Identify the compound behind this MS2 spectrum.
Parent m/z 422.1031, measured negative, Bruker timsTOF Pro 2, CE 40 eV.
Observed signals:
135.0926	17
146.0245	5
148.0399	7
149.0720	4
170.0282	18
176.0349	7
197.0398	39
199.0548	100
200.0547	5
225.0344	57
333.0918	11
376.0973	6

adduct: [M+HCOO]-
formula: C17H19N3O5S
smiles: CNS(=O)(=O)c1cccc(CNC(=O)NCc2ccc3c(c2)OCO3)c1
